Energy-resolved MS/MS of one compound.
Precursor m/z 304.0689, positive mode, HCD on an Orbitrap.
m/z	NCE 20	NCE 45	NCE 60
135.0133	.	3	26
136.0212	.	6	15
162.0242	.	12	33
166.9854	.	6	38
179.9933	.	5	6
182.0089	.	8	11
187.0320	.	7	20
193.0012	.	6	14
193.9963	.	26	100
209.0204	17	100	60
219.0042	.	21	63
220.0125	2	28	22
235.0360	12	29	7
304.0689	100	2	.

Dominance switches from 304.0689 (C13H14N5S2+) to 193.9963 (C8H6N2S2+) across the collision energy range.
What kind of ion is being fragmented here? [M+H]+. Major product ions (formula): 235.0360 C11H11N2S2+, 220.0125 C10H8N2S2+, 219.0042 C10H7N2S2+, 209.0204 C9H9N2S2+, 193.9963 C8H6N2S2+, 193.0012 C9H7NS2+, 187.0320 C10H7N2S+, 182.0089 C8H8NS2+. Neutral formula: C13H13N5S2. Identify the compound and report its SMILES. CSc1cccc2sc(N3CC(n4nccn4)C3)nc12. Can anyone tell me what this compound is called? 4-(methylsulfanyl)-2-[3-(2H-1,2,3-triazol-2-yl)azetidin-1-yl]-1,3-benzothiazole.
